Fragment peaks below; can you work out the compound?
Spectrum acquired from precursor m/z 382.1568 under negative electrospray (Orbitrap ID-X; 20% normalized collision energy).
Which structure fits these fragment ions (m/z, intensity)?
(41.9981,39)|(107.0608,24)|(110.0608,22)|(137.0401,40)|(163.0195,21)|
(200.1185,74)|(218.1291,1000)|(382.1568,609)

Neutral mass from [M-H]-: 382.1568 + 1.0073 = 383.1641 Da.
42 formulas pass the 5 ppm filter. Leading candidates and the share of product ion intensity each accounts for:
C16H23ClFN7O +1.1 ppm, 100%
C21H22FN3O3 -1.2 ppm, 100%
C15H23FN7O2P +1.5 ppm, 100%
C14H19F2N9O2 +2.9 ppm, 100%
C18H23F2N3O4 -4.1 ppm, 100%
No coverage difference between C21H22FN3O3 and C14H19F2N9O2 was observed; formula = C21H22FN3O3 (-1.2 ppm, RDBE 12).
Explaining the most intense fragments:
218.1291 C12H16N3O-, loss of C9H5FO2
200.1185 C12H14N3-, loss of C9H7FO3
41.9981 CNO-, loss of C20H21FN2O2; cyanate
Fragmentation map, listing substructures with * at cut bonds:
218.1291 *Nc1ccccc1N1CCC(C(N)=O)CC1
Compound: NC(=O)C1CCN(c2ccccc2NC(=O)C2Cc3cc(F)ccc3O2)CC1; Formula: C21H22FN3O3
